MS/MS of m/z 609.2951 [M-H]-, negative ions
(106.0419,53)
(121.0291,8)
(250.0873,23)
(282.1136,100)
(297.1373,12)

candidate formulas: C25H42F4N8O3S (-2.1 ppm), C25H47F4N2O8P (+2.9 ppm), C37H42N2O6 (-3.1 ppm); 249 CHNOPSFCl formulas within 5 ppm
formula: C37H42N2O6
fragments: 282.1136 C17H16NO3-, 250.0873 C16H12NO2-, 106.0419 C7H6O-
name: Liensinine
smiles: COc1cc2c(cc1OC)C(Cc1ccc(O)c(Oc3cc4c(cc3OC)CCN(C)C4Cc3ccc(O)cc3)c1)N(C)CC2
instrument: Orbitrap ID-X
collision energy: 45% (normalized)
